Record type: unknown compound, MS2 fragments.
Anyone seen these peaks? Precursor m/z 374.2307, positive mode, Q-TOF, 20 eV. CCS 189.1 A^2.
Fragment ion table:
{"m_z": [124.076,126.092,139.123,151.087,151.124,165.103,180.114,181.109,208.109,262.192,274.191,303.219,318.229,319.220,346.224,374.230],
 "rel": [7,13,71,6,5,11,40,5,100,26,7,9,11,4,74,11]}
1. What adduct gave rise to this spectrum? [M+H]+
2. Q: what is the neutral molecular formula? C18H27N7O2
3. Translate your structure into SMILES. O=C(Cn1cnnn1)N1CCCC(Cc2nc(C3CCCCCC3)no2)C1
